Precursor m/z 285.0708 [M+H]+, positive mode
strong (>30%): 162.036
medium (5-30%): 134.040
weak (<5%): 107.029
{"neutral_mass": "284.0631", "formula": "C12H13FN2O3S", "precursor_ion": "C12H14FN2O3S+", "fragments": "162.036 C9H5FNO+, 134.040 C8H5FN+", "smiles": "CS(=O)(=O)CCNC(=O)c1c[nH]c2ccc(F)cc12", "instrument": "Bruker timsTOF Pro 2", "collision_energy": "40 eV", "ccs": "160.3"}
